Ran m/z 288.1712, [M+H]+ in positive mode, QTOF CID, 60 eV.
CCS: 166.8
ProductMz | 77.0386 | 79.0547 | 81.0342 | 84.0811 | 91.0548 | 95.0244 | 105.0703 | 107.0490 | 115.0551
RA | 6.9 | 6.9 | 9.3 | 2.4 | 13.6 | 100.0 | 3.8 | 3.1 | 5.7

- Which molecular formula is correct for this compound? C16H21N3O2
- What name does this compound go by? 2-(furan-2-yl)-1-(1-propyl-1H-pyrazole-5-carbonyl)piperidine
- Structure, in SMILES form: CCCn1nccc1C(=O)N1CCCCC1c1ccco1
